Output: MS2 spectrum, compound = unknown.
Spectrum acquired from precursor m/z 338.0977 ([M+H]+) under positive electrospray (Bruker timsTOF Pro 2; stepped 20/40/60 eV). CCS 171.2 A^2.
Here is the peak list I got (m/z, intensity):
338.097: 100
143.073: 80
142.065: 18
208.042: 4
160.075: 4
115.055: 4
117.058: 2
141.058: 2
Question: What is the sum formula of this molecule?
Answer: C15H16FN3O3S
Question: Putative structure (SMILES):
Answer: C1(C(N)=O)CC(F)CN1S(=O)(=O)c1ccc(C)c2ncccc12
